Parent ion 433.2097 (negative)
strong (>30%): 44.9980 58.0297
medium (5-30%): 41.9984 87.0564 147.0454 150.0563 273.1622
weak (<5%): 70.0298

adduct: [M+HCOO]-
neutral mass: 388.2111
candidate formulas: C20H28N4O4 (+1.1 ppm), C18H30F2N4OS (+1.7 ppm), C17H35ClF2N2OS (-3.0 ppm), C14H30F2N4O6 (-4.7 ppm); 35 CHNOPSFCl formulas within 5 ppm
formula: C20H28N4O4
fragments: 87.0564 C3H7N2O-; 58.0297 C2H4NO-; 41.9984 CNO-
smiles: COc1cc(C)ccc1C(=O)N1CCC2(NC(=O)CCNC(N)=O)CCCC12
instrument: Orbitrap ID-X
collision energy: NCE 60
